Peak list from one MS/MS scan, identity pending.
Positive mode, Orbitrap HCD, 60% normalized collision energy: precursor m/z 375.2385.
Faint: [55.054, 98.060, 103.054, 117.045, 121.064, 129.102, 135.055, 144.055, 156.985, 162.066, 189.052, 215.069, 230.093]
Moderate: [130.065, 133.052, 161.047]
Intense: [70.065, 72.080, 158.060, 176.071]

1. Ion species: [M+H]+
2. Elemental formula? C20H30N4O3
3. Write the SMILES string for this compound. CNC(=O)C1CCCN1C(=O)NCC(c1cccc(OC)c1)N1CCCC1
